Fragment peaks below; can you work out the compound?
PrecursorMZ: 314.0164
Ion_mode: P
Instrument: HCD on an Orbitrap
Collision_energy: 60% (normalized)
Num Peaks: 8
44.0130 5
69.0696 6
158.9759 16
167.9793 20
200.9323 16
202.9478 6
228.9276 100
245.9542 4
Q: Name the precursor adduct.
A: [M+H]+
Q: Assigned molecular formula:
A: C14H13Cl2NOS
Q: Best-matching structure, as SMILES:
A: O=C(NC1CCCC1)c1sc2cc(Cl)ccc2c1Cl
